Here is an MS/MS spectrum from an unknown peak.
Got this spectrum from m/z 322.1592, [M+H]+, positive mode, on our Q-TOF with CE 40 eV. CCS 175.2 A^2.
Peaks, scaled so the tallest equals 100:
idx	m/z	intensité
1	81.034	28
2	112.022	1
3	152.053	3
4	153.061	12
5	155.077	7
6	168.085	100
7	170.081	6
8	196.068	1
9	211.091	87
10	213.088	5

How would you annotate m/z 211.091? C10H15N2OS+
What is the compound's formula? C16H23N3O2S
Ring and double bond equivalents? 7
Which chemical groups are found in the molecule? urea, furan, thiazole
Identify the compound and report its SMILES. CN(Cc1ccco1)C(=O)NCCc1nc(C(C)(C)C)cs1
